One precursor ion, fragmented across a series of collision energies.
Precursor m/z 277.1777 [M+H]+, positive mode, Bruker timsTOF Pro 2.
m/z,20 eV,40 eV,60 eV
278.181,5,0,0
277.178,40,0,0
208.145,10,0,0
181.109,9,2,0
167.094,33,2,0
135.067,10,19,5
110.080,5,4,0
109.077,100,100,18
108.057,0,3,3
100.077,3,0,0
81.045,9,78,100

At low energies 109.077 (C6H9N2+) dominates the spectrum; 81.045 (C4H5N2+) does so at high energies.
Q: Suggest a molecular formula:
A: C13H20N6O
Q: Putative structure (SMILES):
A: CCn1nccc1CN1CC(OC)CC1c1ncn[nH]1
